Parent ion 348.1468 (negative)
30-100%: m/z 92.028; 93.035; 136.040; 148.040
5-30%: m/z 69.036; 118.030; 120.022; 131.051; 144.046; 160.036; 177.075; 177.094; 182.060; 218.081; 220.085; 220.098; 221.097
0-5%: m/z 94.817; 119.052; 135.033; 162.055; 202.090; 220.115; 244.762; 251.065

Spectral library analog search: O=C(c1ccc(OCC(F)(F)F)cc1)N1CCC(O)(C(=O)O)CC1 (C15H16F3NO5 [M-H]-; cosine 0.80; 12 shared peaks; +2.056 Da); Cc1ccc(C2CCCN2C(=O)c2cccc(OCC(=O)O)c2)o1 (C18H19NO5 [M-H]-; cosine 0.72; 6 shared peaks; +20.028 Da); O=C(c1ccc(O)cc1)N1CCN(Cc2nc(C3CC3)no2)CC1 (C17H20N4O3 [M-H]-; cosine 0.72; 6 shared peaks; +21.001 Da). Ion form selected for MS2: [M-H]-. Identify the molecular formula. C18H23NO6. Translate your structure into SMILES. O=C(c1ccc(OC2CCOCC2)cc1)N1CCC(O)(C(=O)O)CC1. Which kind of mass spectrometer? Bruker timsTOF Pro 2. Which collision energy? 60 eV. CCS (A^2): 208.7.
